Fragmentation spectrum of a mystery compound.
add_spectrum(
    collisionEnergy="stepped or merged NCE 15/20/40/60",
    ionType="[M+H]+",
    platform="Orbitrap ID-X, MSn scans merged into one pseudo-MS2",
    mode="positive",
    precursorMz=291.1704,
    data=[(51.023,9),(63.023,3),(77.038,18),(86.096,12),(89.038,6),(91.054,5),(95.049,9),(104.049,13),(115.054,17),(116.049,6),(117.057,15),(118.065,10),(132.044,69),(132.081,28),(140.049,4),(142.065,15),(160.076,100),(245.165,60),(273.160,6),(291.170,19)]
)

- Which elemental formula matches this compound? C16H22N2O3
- Connectivity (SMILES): CCC(C)C(NC(=O)N1CCCc2ccccc21)C(=O)O
